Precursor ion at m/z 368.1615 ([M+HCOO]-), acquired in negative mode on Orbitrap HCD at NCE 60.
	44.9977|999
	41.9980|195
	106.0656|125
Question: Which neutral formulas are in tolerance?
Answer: C19H21N3O2 (-0.2 ppm), C10H23FN7O2P (-0.6 ppm), C16H25ClF3N (+1.7 ppm), C14H21F4N3O (+3.8 ppm), C16H22FN3O3 (-3.8 ppm); 14 CHNOPSFCl formulas within 5 ppm
Question: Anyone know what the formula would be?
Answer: C19H21N3O2
Question: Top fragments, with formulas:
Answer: 106.0656 C7H8N-, 41.9980 CNO-
Question: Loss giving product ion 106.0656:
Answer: C13H14N2O4
Question: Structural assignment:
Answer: Cc1ccccc1NC(=O)NCC(O)c1ccc2c(ccn2C)c1
